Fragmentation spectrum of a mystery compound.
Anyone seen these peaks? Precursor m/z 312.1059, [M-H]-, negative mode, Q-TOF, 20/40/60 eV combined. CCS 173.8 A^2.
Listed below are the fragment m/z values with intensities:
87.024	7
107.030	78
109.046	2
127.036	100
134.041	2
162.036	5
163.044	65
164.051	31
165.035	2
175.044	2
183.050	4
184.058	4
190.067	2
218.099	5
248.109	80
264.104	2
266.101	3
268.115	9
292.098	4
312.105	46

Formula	C15H17F2NO4
Smiles	Cc1cc(F)c(C(=O)N(CC(=O)O)C2CCOCC2)cc1F
